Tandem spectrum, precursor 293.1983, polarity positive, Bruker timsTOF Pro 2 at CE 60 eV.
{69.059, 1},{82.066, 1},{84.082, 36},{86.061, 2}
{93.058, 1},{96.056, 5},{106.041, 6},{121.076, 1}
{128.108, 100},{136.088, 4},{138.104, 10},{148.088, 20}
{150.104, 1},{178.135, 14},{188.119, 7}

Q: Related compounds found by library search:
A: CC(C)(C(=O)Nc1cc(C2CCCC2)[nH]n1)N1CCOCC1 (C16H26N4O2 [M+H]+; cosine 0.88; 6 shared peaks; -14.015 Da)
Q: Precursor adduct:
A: [M+H]+
Q: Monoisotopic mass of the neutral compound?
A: 292.1899
Q: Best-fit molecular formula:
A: C15H24N4O2
Q: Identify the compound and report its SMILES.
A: CC(C)(C(=O)Nc1cc2n(n1)CCCC2)N1CCOCC1
Q: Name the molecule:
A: 2-methyl-2-(morpholin-4-yl)-N-{4H,5H,6H,7H-pyrazolo[1,5-a]pyridin-2-yl}propanamide
